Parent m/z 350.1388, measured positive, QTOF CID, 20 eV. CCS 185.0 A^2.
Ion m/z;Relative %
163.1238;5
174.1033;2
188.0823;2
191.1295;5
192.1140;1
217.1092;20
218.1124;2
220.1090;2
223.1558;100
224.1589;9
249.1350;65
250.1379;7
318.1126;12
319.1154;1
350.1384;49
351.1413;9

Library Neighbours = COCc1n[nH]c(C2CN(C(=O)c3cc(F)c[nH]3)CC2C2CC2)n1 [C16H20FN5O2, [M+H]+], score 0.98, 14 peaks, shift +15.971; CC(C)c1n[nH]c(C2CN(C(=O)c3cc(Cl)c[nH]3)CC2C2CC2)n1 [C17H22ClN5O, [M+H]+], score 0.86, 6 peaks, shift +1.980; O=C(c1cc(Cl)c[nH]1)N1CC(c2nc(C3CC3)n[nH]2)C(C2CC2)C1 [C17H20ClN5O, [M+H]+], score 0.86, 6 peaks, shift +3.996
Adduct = [M+H]+
Formula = C16H20ClN5O2
Precursor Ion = C16H21ClN5O2+
Fragments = 318.1126 C15H17ClN5O+, 249.1350 C12H17N4O2+, 223.1558 C11H19N4O+, 217.1092 C11H13N4O+, 191.1295 C10H15N4+, 163.1238 C10H15N2+
Smiles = COCc1n[nH]c(C2CN(C(=O)c3cc(Cl)c[nH]3)CC2C2CC2)n1
